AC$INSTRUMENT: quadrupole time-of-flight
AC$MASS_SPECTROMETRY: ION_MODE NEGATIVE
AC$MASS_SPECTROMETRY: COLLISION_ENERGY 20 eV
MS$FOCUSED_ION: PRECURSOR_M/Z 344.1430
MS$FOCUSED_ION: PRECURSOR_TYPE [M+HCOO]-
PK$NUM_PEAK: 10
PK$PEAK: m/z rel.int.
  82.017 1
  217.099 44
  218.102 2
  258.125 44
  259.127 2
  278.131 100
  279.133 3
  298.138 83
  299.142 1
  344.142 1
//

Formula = C14H19F2N3O2
Fragments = 298.138 C14H18F2N3O2-; 278.131 C14H17FN3O2-; 258.125 C14H16N3O2-
Neutral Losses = CH2O2 (formic acid from the adduct) to 298.138
Smiles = c1c(CNC(=O)NCC(F)F)ccnc1OC1CCCC1
Name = 1-{[2-(cyclopentyloxy)pyridin-4-yl]methyl}-3-(2,2-difluoroethyl)urea
